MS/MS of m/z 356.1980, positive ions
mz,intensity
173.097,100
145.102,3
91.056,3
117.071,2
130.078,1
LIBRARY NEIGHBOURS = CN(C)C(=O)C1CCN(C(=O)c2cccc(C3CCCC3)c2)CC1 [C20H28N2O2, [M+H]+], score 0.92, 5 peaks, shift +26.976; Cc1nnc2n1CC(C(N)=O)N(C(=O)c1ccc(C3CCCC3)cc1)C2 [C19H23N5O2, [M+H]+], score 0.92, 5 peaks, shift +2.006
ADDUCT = [M+H]+
NEUTRAL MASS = 355.1896
FORMULA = C20H25N3O3
FRAGMENTS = 173.097 C12H13O+, 145.102 C11H13+
GROUPS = amide, benzene ring, morpholine
SMILES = N1(C(=O)c2ccc(C3CCCC3)cc2)CC(C)OC(c2nnc(C)o2)C1
INSTRUMENT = Bruker timsTOF Pro 2
COLLISION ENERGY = 40 eV
CCS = 190.5
